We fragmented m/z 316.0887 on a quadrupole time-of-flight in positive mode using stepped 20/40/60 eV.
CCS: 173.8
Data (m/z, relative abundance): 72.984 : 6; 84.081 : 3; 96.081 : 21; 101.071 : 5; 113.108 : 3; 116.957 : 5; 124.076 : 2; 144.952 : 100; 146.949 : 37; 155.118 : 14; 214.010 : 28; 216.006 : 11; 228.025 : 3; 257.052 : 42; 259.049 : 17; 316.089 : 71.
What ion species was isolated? [M+H]+. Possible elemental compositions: C13H18ClN3O2S (+1.9 ppm), C11H11F6N3O (+2.5 ppm), C19H13N3S (-5.1 ppm), C10H18FNO7S (+8.3 ppm); 58 CHNOPSFCl formulas within 10 ppm. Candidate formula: C13H18ClN3O2S. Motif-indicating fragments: 84.081 = tetrahydropyridinium (piperidine type). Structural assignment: CNC(=O)CN1CCC(NC(=O)c2ccc(Cl)s2)CC1.
